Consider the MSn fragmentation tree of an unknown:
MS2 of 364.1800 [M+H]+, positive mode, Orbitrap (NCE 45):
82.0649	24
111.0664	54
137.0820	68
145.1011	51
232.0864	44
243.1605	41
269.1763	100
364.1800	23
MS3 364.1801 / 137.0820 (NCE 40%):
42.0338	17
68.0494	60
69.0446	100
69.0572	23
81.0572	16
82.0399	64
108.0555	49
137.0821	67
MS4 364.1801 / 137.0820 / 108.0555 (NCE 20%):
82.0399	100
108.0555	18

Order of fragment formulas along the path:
C17H26N5O2S+, minus C11H17NO2S gives C6H9N4+, minus CH3N gives C5H6N3+
{"formula": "C17H25N5O2S", "smiles": "Cc1ccc(C2CCN(c3nnc(C(C)NS(C)(=O)=O)n3C)C2)cc1", "name": "N-(1-{4-methyl-5-[3-(4-methylphenyl)pyrrolidin-1-yl]-4H-1,2,4-triazol-3-yl}ethyl)methanesulfonamide"}
